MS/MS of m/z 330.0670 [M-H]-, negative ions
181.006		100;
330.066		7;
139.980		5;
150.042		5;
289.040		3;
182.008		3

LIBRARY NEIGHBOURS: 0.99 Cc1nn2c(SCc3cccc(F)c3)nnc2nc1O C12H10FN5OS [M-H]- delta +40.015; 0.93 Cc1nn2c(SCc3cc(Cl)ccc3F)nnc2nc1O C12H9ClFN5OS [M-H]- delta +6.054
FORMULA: C14H13N5O3S
FRAGMENTS: 150.042 C5H4N5O-
SMILES: COC(=O)c1ccc(CSc2nnc3nc(O)c(C)nn23)cc1
INSTRUMENT: Bruker timsTOF Pro 2
COLLISION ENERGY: 20 eV
CCS: 175.7
